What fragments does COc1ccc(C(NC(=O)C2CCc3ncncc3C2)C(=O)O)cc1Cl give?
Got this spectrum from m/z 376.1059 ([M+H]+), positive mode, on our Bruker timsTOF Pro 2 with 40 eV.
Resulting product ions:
30-100%: m/z 133.0765 199.0162
5-30%: m/z 106.0657 131.0610 143.0264 161.0716 164.0474 170.0371 171.0213 178.0981 179.0844
0-5%: m/z 79.0550 108.0576 155.0265
